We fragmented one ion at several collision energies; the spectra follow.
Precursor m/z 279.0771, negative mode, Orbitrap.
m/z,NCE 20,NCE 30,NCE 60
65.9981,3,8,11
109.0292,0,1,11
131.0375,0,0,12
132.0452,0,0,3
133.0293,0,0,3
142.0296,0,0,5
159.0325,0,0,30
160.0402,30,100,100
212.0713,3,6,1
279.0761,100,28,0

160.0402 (C9H6NO2-) becomes the base peak at high energy, while 279.0761 (C16H11N2O3-) holds that role at low energy.
adduct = [M-H]-
fragments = 160.0402 C9H6NO2-; 159.0325 C9H5NO2-; 131.0375 C8H5NO-; 109.0292 C6H5O2-
formula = C16H12N2O3
smiles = N#CC(=Cc1ccc(O)c(O)c1)C(=O)Nc1ccccc1
